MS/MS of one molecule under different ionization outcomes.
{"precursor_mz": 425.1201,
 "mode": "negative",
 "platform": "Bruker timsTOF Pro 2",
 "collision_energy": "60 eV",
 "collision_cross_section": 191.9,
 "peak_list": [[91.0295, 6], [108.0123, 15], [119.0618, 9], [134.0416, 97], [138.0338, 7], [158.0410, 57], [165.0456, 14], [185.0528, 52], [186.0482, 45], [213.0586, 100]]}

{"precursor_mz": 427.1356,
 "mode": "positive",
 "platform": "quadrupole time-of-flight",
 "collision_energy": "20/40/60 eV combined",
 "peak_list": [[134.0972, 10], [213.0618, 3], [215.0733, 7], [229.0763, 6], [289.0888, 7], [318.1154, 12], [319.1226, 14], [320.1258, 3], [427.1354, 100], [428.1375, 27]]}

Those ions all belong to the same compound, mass 426.1274 from 425.1201 as [M-H]-, 426.1283 from 427.1356 as [M+H]+.
formula: C20H19FN6O2S
fragments: from the [M-H]- precursor, 213.0586 C11H6FN4-; 108.0123 C2H6NO2S-
smiles: CCNS(=O)(=O)c1ccc(CNc2ccc3nnc(-c4cccc(F)c4)n3n2)cc1
